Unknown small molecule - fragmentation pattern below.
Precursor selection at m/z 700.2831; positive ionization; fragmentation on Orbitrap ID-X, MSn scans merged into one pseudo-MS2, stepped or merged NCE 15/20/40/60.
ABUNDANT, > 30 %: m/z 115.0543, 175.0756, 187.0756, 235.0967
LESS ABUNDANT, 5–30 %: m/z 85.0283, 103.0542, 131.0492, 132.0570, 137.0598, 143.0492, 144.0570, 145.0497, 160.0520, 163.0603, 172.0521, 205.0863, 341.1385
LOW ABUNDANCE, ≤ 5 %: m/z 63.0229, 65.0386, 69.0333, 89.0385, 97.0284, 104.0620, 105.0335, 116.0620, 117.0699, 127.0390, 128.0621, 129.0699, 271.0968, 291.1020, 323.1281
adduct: [M+NH4]+
neutral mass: 682.2473
fragments: 235.0967 C13H15O4+; 187.0756 C12H11O2+; 175.0756 C11H11O2+; 160.0520 C10H8O2+; 115.0543 C9H7+
formula: C32H42O16
np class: Shikimates and Phenylpropanoids / Lignans / Furofuranoid lignans
smiles: C1OC(c2ccc(OC3OC(CO)C(O)C(O)C3O)c(OC)c2)C2COC(c3ccc(OC4OC(CO)C(O)C(O)C4O)c(OC)c3)C12
name: Pinoresinol diglucoside
reported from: Eucommia ulmoides, Sedum sarmentosum and 1 more
